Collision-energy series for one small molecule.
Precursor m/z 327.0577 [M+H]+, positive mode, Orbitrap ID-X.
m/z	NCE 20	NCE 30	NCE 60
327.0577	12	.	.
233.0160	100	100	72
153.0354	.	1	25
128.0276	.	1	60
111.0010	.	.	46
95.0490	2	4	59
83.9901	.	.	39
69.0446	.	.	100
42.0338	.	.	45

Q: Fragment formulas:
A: 233.0160 C6H9N4O2S2+, 153.0354 C6H7N3S+, 95.0490 C6H7O+
Q: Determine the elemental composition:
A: C12H14N4O3S2
Q: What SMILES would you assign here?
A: c12nc(C)c(S(=O)(=O)NCc3ccc(C)o3)n1nc(C)s2
Q: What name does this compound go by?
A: 2,6-DIMETHYL-N-[(5-METHYLFURAN-2-YL)METHYL]IMIDAZO[2,1-B][1,3,4]THIADIAZOLE-5-SULFONAMIDE
